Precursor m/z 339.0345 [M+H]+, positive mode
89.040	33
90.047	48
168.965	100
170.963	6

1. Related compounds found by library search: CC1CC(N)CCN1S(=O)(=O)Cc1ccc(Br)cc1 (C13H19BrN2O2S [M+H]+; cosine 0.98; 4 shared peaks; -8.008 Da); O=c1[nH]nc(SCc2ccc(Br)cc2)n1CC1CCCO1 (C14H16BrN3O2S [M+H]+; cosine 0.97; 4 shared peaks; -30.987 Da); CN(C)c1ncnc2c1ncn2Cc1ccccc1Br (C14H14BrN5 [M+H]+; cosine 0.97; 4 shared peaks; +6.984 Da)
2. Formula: C14H15BrN2O3
3. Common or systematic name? 2-{[(3-bromophenyl)methyl][(4-methyl-1,2-oxazol-3-yl)methyl]amino}acetic acid
4. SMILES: Cc1conc1CN(CC(=O)O)Cc1cccc(Br)c1
5. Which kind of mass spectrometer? Bruker timsTOF Pro 2
6. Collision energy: 60 eV
7. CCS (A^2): 168.4
